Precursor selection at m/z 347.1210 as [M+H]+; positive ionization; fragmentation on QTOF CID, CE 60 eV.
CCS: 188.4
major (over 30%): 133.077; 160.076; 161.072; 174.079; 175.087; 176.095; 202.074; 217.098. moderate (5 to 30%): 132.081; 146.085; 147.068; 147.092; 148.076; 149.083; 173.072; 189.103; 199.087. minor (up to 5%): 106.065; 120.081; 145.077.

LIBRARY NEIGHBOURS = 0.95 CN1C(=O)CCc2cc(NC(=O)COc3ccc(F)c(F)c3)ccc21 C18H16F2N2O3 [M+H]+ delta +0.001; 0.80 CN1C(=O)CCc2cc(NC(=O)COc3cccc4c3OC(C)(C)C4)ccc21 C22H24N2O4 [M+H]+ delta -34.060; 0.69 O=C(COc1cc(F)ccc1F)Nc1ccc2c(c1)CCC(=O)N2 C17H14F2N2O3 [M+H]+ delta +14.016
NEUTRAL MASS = 346.1129
FORMULA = C18H16F2N2O3
PRECURSOR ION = C18H17F2N2O3+
FRAGMENTS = 199.087 C12H11N2O+, 176.095 C10H12N2O+, 147.068 C9H9NO+, 133.077 C8H9N2+, 132.081 C9H10N+
SMILES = CN1C(=O)CCc2cc(NC(=O)COc3ccc(F)cc3F)ccc21
